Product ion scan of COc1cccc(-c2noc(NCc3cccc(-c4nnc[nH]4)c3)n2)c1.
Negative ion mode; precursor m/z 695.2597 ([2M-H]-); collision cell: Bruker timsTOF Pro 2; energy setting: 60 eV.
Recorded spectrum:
strong (>30%): 133.0414 199.0628 347.1267
medium (5-30%): 132.0344 157.0650 158.0736 171.0682 198.0787
weak (<5%): 144.0573
